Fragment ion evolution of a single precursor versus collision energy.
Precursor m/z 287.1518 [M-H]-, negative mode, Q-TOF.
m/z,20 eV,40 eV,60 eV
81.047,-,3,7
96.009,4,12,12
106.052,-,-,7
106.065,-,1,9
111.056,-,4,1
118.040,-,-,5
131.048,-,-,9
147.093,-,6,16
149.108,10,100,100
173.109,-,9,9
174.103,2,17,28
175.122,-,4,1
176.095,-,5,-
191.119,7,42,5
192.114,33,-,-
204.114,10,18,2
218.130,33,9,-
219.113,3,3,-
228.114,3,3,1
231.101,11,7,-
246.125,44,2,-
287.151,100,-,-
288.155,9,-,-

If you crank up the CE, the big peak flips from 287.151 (C15H19N4O2-) to 149.108 (C9H13N2-).
{"fragments": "246.125 C13H16N3O2-; 231.101 C12H13N3O2-; 204.114 C11H14N3O-; 192.114 C10H14N3O-; 191.119 C11H15N2O-; 174.103 C10H12N3-; 149.108 C9H13N2-; 147.093 C9H11N2-", "formula": "C15H20N4O2", "smiles": "C1CCCC(c2cc(C(=O)NCc3cc(C)no3)[nH]n2)C1"}
